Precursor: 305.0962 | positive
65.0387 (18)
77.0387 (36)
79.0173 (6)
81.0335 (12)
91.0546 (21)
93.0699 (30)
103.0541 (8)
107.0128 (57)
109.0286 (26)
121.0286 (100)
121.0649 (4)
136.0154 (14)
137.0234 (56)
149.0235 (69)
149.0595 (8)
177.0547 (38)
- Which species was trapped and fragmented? [M+H]+
- Theoretical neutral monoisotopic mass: 304.0882
- Formula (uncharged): C15H16N2O3S
- Write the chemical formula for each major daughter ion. 149.0235 C8H5O3+, 121.0286 C7H5O2+, 107.0128 C6H3O2+
- Best-matching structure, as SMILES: Cc1csc(CNC(=O)c2ccc3c(c2)OCCCO3)n1
- MS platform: Bruker timsTOF Pro 2
- CE: 60 eV
- CCS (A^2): 173.1
